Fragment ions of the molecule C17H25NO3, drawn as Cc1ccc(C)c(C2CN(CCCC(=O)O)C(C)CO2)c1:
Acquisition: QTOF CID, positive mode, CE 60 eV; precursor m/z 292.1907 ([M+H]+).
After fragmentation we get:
# major
91.055 [C7H7+], 105.071 [C8H9+], 115.055 [C9H7+], 116.063 [C9H8+], 119.086 [C9H11+], 131.087 [C10H11+], 133.089 [C9H11N+], 144.082 [C10H10N+]
Collision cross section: 172.5
